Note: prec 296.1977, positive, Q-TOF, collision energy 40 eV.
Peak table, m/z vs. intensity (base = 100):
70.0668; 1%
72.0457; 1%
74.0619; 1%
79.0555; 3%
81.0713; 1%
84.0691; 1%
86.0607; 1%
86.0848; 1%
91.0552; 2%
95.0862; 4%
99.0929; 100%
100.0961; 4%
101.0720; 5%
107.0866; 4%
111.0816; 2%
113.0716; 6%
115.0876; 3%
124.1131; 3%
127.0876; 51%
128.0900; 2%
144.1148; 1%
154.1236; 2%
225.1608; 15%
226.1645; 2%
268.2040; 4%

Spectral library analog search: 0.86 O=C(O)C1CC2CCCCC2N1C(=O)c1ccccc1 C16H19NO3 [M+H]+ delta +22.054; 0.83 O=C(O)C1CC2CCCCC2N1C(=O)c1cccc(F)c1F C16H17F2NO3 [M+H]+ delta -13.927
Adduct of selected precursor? [M+H]+
Formulas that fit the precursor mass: C12H26FN3O4 (-1.1 ppm), C15H25N3O3 (+2.8 ppm), C13H27F2N3S (+3.6 ppm), C12H29N3O3S (-8.6 ppm), C10H23F2N7O (-9.5 ppm); 14 CHNOPSFCl formulas within 10 ppm
Neutral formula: C15H25N3O3
Peak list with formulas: 225.1608 C12H21N2O2+, 127.0876 C6H11N2O+, 99.0929 C5H11N2+
Q: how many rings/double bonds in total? 5
SMILES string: CN1CCN(CC(=O)NCC23CCCC2OCC3)CC1=O
